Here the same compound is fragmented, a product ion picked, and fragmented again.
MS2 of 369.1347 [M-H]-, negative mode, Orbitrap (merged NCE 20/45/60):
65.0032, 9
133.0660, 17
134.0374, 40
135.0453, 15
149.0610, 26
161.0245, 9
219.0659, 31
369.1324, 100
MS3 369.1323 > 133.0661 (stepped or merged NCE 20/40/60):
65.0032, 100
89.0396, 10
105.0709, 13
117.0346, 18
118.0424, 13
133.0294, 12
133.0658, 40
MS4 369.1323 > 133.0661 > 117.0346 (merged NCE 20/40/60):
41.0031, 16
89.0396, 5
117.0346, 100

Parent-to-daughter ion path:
C21H21O6- -(C12H12O5)-> C9H9O- -(CH4)-> C8H5O-
formula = C21H22O6
class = Flavans
np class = Shikimates and Phenylpropanoids > Flavonoids
smiles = c1cc(O)c(OC)cc1C1CC(=O)c2c(cc(O)c(CC=C(C)C)c2O)O1
name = 5,7-dihydroxy-2-(4-hydroxy-3-methoxyphenyl)-6-(3-methylbut-2-enyl)-2,3-dihydrochromen-4-one
